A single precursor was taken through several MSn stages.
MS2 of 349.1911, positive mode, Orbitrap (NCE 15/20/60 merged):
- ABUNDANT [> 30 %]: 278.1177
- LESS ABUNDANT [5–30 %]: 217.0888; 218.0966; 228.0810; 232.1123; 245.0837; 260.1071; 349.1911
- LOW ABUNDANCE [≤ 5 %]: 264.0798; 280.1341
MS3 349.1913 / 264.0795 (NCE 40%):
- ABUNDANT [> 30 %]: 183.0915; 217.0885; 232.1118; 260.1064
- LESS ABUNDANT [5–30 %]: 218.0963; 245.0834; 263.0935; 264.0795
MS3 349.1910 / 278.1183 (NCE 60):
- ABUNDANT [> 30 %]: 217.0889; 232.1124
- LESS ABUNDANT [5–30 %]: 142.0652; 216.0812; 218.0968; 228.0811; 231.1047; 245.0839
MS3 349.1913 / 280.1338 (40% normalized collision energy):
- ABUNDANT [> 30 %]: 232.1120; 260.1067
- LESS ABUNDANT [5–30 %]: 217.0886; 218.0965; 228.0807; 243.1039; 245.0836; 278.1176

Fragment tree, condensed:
C22H25N2O2+, minus C4H9N gives C18H16NO2+
C22H25N2O2+, minus C4H7N gives C18H18NO2+
Which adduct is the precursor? [M+H]+. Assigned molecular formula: C22H24N2O2. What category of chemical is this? Styrenes. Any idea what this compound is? Acrivastine. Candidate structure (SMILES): Cc1ccc(C(=CCN2CCCC2)c2cccc(C=CC(=O)O)n2)cc1.
